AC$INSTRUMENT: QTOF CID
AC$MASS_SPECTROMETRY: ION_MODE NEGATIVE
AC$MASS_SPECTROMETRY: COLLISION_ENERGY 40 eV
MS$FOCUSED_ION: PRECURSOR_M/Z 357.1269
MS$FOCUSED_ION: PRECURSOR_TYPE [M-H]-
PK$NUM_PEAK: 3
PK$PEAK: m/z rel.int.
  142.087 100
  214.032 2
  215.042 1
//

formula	C19H22N2O3S
smiles	CC1CCC(C(=O)O)CN1C(=O)Cc1csc(Cc2ccccc2)n1
